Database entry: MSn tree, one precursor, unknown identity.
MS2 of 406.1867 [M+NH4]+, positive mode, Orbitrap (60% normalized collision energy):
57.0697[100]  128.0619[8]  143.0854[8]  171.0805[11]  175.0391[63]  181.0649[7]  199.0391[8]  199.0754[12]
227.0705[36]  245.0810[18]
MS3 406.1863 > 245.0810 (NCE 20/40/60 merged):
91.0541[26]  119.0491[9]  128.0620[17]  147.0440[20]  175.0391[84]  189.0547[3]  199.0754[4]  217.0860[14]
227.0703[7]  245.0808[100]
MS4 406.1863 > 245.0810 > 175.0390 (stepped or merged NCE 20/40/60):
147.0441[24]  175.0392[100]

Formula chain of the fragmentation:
C21H28NO7+ -(C7H15NO3)-> C14H13O4+ -(C4H6O)-> C10H7O3+
Proposed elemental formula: C21H24O7. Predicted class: Phenylpropanoids and polyketides > Coumarins and derivatives > Pyranocoumarins. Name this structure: Visnadine. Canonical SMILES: CCC(C)C(=O)OC1C(OC(C)=O)c2c(ccc3ccc(=O)oc23)OC1(C)C.
